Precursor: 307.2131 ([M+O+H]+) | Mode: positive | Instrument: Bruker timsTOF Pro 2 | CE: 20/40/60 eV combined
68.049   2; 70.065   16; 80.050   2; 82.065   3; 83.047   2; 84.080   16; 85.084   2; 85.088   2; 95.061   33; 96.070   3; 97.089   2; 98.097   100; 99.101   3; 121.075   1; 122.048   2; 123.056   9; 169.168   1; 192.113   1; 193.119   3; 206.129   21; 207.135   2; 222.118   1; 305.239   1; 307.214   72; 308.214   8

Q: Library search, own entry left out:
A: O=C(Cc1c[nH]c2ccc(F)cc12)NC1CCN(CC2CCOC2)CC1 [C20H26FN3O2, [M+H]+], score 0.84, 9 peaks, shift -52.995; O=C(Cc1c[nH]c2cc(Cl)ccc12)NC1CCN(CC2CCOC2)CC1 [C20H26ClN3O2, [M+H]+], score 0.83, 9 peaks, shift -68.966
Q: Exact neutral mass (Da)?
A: 290.2107
Q: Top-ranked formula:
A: C16H26N4O
Q: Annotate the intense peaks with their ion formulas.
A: 206.129 C11H16N3O+; 98.097 C6H12N+; 95.061 C5H7N2+; 84.080 C5H10N+; 70.065 C4H8N+
Q: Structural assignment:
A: C1(CN2CCCCC2)CCN(C(=O)Cc2cnn(C)c2)C1
